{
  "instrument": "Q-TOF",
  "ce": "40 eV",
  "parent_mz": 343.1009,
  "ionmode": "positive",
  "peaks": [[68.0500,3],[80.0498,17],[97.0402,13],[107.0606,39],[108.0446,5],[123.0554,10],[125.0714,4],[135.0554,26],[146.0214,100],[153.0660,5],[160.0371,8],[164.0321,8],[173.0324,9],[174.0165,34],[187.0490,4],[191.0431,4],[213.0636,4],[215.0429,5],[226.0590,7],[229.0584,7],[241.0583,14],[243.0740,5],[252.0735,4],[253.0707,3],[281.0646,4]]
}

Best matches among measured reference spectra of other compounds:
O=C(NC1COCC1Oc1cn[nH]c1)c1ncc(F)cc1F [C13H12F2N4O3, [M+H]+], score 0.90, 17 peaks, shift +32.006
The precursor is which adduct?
[M+H]+
What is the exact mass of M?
342.0940
Candidate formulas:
C12H10N10O3 (-0.3 ppm), C14H13F3N4O3 (-1.0 ppm), C17H20F2OS2 (+3.7 ppm), C12H15FN6O3S (+7.6 ppm), C8H19F4N4O2PS (+9.9 ppm); 95 CHNOPSFCl formulas within 10 ppm
MolecularFormula:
C14H13F3N4O3
Peak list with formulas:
174.0165 C7H3F3NO+; 146.0214 C6H3F3N+; 107.0606 C6H7N2+
Q: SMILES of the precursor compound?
O=C(NC1COCC1Oc1cn[nH]c1)c1ccc(C(F)(F)F)cn1
